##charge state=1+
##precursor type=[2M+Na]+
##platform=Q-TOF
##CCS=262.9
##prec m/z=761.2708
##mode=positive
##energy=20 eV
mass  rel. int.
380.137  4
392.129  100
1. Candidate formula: C19H17F2N5O
